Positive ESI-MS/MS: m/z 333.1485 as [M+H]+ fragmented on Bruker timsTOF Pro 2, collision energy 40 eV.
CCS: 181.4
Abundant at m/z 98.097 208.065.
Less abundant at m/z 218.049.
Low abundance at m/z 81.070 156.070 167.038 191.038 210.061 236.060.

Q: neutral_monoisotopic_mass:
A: 332.1404
Q: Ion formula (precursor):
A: C17H22ClN4O+
Q: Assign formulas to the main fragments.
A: 218.049 C11H9ClN3+, 208.065 C10H11ClN3+, 98.097 C6H12N+
Q: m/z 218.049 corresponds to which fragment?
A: C11H9ClN3+
Q: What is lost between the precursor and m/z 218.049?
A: C6H13NO
Q: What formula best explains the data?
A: C17H21ClN4O
Q: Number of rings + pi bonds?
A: 9
Q: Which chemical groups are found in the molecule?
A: amide, secondary amine, benzene ring, pyrazole, aryl chloride
Q: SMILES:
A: Cc1cc(NC(=O)C2CCCCCN2)nn1-c1cccc(Cl)c1
